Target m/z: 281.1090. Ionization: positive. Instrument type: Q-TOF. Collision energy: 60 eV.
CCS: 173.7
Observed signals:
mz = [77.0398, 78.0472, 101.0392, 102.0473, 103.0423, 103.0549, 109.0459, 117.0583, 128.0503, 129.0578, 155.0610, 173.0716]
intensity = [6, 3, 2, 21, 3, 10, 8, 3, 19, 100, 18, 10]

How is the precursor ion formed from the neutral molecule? [M+H]+. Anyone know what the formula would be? C17H13FN2O. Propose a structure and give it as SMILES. O=C(NCc1ccc(F)cc1)c1ccc2ncccc2c1.
